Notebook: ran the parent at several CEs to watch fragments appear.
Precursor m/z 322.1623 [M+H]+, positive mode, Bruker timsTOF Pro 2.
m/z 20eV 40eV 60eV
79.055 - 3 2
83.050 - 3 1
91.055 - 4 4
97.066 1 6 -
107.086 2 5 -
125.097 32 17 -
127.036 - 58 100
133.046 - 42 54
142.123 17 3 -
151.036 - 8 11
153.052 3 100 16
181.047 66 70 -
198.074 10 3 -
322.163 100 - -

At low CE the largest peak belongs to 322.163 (C18H22F2NO2+); by high CE, 127.036 (C7H5F2+) is largest.
{"formula": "C18H21F2NO2", "name": "2-(2,6-difluorophenyl)-N-{7,7-dimethyl-2-oxabicyclo[3.2.0]heptan-6-yl}cyclopropane-1-carboxamide", "smiles": "CC1(C)C(NC(=O)C2CC2c2c(F)cccc2F)C2CCOC21"}
